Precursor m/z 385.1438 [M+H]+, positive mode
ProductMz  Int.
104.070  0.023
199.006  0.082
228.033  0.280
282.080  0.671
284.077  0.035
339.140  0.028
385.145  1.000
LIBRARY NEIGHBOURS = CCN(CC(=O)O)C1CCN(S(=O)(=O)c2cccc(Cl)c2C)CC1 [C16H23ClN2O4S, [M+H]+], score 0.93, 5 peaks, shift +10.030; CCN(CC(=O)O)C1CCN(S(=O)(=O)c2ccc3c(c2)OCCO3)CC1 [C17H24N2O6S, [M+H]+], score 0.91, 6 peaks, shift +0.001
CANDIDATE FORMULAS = C14H26Cl2F4N2O (+1.8 ppm), C26H16N4 (-2.5 ppm), C17H24N2O6S (+2.6 ppm), C10H25ClN10S2 (-7.4 ppm); 126 CHNOPSFCl formulas within 10 ppm
FORMULA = C17H24N2O6S
FRAGMENTS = 282.080 C13H16NO4S+; 228.033 C9H10NO4S+; 199.006 C8H7O4S+
SMILES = C1CC(N(CC)CC(=O)O)CCN1S(=O)(=O)c1cccc2c1OCCO2
INSTRUMENT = Bruker timsTOF Pro 2
COLLISION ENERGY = 20 eV
CCS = 185.0
